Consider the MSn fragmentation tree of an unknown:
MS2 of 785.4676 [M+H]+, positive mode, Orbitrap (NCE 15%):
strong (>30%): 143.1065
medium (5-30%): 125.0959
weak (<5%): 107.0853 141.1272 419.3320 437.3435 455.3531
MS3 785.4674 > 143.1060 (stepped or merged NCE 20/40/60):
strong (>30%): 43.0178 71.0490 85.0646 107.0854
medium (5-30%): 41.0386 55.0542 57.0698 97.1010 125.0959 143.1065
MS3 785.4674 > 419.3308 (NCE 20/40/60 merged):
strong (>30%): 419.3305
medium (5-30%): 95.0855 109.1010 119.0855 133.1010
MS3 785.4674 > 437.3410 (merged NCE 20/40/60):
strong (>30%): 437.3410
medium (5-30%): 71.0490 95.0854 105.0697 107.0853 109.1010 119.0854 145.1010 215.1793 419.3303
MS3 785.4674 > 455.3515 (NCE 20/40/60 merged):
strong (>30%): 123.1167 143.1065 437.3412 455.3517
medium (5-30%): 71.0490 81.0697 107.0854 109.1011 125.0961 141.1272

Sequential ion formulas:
C41H69O14+ -(C33H54O12)-> C8H15O2+
C41H69O14+ -(C11H26O13)-> C30H43O+
C41H69O14+ -(C11H24O12)-> C30H45O2+
C41H69O14+ -(C11H22O11)-> C30H47O3+
Molecular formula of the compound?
C41H68O14
Chemical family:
Lipids and lipid-like molecules > Steroids and steroid derivatives > Steroidal glycosides
Canonical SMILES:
CC(C)(O)C1CCC(C)(C2C(O)CC3(C)C4CC(OC5OC(CO)C(O)C(O)C5O)C5C(C)(C)C(OC6OCC(O)C(O)C6O)CCC56CC46CCC23C)O1
Which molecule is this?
Astragaloside IV
